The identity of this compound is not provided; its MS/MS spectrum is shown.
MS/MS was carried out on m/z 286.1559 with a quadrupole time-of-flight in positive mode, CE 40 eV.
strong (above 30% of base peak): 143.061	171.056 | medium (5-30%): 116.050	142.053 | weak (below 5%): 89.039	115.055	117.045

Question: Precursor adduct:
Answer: [M+H]+
Question: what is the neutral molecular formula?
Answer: C16H19N3O2
Question: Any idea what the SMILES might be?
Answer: CC1COCCN(C(=O)c2ccc(-n3cccn3)cc2)C1
